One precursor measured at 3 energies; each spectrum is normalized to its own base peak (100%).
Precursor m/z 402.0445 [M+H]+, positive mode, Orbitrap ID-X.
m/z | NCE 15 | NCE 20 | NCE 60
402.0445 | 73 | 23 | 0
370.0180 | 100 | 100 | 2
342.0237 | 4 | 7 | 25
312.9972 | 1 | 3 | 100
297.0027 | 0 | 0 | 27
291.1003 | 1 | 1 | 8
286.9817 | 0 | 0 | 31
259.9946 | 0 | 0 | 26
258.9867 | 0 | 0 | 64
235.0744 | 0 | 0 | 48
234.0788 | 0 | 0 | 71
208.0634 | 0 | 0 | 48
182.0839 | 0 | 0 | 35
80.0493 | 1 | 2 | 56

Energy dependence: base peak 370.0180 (C17H13BrN3O2+) at low CE -> 312.9972 (C15H10BrN2O+) at high CE.
{"fragments": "370.0180 C17H13BrN3O2+; 342.0237 C16H13BrN3O+; 312.9972 C15H10BrN2O+; 297.0027 C15H10BrN2+; 286.9817 C13H8BrN2O+; 259.9946 C12H9BrN2+; 258.9867 C12H8BrN2+; 234.0788 C15H10N2O+", "formula": "C18H16BrN3O3", "smiles": "COC(=O)CCC1N=C(c2ccccn2)c2cc(Br)ccc2NC1=O"}
